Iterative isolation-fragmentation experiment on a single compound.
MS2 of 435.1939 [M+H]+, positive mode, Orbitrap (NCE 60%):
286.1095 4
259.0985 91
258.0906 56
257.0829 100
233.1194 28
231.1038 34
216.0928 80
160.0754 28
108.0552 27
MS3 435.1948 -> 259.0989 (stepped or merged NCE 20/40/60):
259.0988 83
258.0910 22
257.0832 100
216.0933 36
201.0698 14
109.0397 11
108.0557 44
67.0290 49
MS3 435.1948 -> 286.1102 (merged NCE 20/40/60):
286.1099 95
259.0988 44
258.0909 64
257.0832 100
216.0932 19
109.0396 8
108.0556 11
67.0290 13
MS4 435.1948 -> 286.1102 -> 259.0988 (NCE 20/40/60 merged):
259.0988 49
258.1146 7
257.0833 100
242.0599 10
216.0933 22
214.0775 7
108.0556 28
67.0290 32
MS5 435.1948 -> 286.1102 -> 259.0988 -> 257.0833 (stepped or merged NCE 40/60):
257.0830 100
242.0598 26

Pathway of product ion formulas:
C23H24FN6O2+ -(C9H11NO)-> C14H13FN5O+ -(CHN)-> C13H12FN4O+ -(H2)-> C13H10FN4O+
1. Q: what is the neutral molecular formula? C23H23FN6O2
2. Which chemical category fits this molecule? Organoheterocyclic compounds > Azoles > Triazoles
3. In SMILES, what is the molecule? CCc1ccc(NC(=O)Cn2nc3cc(C)nc(Nc4ccc(F)c(C)c4)n3c2=O)cc1
